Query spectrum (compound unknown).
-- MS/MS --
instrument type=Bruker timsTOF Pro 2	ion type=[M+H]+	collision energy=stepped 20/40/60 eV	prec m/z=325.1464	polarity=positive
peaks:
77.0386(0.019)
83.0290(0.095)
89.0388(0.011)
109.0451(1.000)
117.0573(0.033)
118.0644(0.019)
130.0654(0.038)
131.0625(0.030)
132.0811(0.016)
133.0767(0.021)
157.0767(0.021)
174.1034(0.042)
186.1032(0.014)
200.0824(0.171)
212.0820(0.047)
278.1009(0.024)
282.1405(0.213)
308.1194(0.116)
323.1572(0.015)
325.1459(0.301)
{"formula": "C18H17FN4O", "groups": "urea; benzene ring; pyrazole; aryl fluoride", "smiles": "Cc1cc(NC(=O)NCc2ccc(F)cc2)nn1-c1ccccc1", "name": "1-[(4-fluorophenyl)methyl]-3-(5-methyl-1-phenyl-1H-pyrazol-3-yl)urea"}
